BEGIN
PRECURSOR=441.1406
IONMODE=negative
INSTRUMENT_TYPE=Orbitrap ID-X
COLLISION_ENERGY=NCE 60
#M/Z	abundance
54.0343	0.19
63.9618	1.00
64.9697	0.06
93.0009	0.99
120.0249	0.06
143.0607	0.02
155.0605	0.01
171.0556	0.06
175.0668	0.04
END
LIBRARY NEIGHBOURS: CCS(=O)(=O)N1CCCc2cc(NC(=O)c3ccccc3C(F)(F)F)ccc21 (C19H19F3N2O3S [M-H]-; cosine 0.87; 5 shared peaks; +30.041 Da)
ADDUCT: [M-H]-
NEUTRAL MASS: 442.1475
FORMULA: C22H23FN4O3S
FRAGMENTS: 93.0009 C2H5O2S-; 64.9697 HO2S-; 63.9618 O2S-; 54.0343 C3H4N-
SMILES: CCS(=O)(=O)N1CCCc2cc(NC(=O)c3cc(-c4ccc(F)cc4)nn3C)ccc21
